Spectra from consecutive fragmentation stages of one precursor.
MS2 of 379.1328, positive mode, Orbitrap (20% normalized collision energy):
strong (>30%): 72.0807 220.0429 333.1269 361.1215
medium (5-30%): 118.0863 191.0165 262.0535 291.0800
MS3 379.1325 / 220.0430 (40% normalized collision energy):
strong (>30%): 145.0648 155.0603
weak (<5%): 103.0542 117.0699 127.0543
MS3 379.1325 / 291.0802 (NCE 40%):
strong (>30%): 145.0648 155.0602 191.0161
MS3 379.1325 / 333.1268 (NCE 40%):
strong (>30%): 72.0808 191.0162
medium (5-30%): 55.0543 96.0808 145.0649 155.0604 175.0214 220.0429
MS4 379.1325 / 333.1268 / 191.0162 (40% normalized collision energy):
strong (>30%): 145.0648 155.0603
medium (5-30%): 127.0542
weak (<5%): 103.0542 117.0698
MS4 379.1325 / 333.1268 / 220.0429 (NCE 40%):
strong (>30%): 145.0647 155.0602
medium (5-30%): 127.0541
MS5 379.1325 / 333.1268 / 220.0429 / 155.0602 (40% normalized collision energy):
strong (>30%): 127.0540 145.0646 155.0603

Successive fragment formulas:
C18H23N2O5S+, minus C7H13NO3 gives C11H10NO2S+
C18H23N2O5S+, minus C4H8O2 gives C14H15N2O3S+
C18H23N2O5S+, minus CH2O2 gives C17H21N2O3S+, minus C7H14N2O gives C10H7O2S+
C18H23N2O5S+, minus CH2O2 gives C17H21N2O3S+, minus C6H11NO gives C11H10NO2S+
Precursor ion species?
[M+H]+
Q: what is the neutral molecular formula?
C18H22N2O5S
Structure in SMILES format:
N(CCC(=O)NCC(C)(C)C(=O)O)S(=O)(=O)c1ccc2ccccc2c1
